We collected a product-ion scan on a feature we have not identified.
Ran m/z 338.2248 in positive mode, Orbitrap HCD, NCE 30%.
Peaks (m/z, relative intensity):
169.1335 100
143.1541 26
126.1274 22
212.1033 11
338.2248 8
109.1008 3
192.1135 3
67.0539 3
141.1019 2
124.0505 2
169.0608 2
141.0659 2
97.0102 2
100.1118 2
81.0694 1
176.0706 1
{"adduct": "[M+H]+", "formula": "C18H28FN3O2", "smiles": "CCN1CCCCC1CNC(=O)NCC(CO)c1ccc(F)cc1"}
